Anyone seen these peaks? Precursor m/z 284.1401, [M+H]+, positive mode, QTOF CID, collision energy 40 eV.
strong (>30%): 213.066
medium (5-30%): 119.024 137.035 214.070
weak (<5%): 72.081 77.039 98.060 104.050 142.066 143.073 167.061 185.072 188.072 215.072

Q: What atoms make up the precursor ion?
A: C16H18N3O2+
Q: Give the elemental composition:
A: C16H17N3O2
Q: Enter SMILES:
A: O=C(Nc1ccnc(Oc2ccccc2)c1)N1CCCC1
